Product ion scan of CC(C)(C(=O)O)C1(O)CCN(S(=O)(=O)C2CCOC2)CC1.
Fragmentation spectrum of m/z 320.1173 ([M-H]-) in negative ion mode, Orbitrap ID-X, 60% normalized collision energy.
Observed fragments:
{"masses": [87.045, 69.034, 63.962, 64.970, 41.003, 188.074, 79.981], "heights": [100, 27, 11, 6, 2, 2, 2], "label": ["C4H7O2-", "C4H5O-", "O2S-", "HO2S-", "C2HO-", "", "H2NO2S-"]}
